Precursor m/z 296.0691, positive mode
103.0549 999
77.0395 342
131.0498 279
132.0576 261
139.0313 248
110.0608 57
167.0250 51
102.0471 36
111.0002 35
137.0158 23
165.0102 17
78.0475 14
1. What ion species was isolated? [M+H]+
2. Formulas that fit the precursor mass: C8H17F3NO3PS (-0.2 ppm), C14H14ClNO4 (+2.3 ppm), C16H5N7 (+4.0 ppm), C7H11ClFN7O3 (+7.6 ppm); 53 CHNOPSFCl formulas within 10 ppm
3. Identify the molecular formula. C14H14ClNO4
4. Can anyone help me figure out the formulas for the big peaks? 131.0498 C9H7O+, 103.0549 C8H7+, 77.0395 C6H5+
5. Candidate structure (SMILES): O=C(NC1(C(=O)O)CC1)C1COc2ccc(Cl)cc2C1
6. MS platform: Bruker timsTOF Pro 2
7. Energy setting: 60 eV
8. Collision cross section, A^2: 162.3
